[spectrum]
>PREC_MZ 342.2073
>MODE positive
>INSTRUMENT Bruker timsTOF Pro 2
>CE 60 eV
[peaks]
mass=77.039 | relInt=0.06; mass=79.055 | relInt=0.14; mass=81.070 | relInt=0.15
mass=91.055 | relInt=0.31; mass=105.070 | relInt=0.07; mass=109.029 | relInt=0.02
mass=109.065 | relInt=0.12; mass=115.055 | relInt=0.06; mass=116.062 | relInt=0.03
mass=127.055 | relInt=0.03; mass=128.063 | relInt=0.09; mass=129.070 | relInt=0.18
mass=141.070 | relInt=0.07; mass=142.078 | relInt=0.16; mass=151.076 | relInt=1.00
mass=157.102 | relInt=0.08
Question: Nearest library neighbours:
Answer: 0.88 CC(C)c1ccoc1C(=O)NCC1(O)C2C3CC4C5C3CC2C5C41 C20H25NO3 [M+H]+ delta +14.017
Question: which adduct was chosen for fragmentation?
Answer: [M+H]+
Question: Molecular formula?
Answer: C21H27NO3
Question: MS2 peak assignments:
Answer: 151.076 C9H11O2+, 142.078 C11H10+, 129.070 C10H9+, 91.055 C7H7+, 81.070 C6H9+
Question: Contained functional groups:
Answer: amide, alcohol, furan
Question: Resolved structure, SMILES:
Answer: Cc1oc(C(C)C)cc1C(=O)NCC1(O)C2C3CC4C5C3CC2C5C41
